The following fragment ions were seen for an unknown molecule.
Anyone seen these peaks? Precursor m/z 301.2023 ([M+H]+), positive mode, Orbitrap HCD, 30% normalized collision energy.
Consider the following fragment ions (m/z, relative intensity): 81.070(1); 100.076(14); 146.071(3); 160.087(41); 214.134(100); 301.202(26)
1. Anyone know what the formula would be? C17H24N4O
2. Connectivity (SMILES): Cc1nc(N2CCCC(CN3CCOCC3)C2)ccc1C#N
